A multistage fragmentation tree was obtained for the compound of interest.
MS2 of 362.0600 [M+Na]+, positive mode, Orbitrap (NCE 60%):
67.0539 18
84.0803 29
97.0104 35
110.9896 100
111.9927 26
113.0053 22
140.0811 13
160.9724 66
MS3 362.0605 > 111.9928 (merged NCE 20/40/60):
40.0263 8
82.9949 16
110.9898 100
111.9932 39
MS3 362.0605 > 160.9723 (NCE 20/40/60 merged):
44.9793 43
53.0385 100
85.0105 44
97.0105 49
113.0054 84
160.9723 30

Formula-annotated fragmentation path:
C14H17N3NaO3S2+ -(C9H12N3NaO)-> C5H5O2S2+
formula	C14H17N3O3S2
smiles	Cc1ccc(S(=O)(=O)N2CCCC(Oc3ncccn3)C2)s1
